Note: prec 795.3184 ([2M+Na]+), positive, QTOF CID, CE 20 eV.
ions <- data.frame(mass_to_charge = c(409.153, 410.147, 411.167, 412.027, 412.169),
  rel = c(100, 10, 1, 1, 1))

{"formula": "C21H23FN2O4"}
